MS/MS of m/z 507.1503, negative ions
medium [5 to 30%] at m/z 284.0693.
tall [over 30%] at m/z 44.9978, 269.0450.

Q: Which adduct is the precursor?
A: [M+HCOO]-
Q: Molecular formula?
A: C23H26O10
Q: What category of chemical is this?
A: Isoflavonoids / Furanoisoflavonoids
Q: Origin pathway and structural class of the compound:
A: Shikimates and Phenylpropanoids > Isoflavonoids > Pterocarpan
Q: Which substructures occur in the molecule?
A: alcohol; methoxy; glycoside; benzene ring
Q: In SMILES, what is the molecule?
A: COc1ccc2c(c1OC)OC1c3ccc(OC4OC(CO)C(O)C(O)C4O)cc3OCC21
Q: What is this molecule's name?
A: Methylnissolin-3-O-glucoside
Q: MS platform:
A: Orbitrap ID-X
Q: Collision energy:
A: NCE 60%
